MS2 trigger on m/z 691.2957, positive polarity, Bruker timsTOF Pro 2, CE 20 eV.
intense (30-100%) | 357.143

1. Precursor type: [2M+Na]+
2. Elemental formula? C17H22N2O5
